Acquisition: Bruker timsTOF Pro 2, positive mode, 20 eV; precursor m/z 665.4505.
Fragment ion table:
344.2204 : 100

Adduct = [2M+Na]+
Formula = C19H31NO3
Fragments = 344.2204 C19H31NNaO3+
